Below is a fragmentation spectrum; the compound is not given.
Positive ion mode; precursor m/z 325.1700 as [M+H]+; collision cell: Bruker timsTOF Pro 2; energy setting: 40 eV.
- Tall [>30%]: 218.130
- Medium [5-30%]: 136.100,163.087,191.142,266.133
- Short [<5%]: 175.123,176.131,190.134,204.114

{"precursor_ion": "C15H25N4O2S+", "formula": "C15H24N4O2S", "rdbe": "6", "smiles": "CNC(=O)C(CCSC)NC(=O)c1cnc2n1CCC(C)C2"}
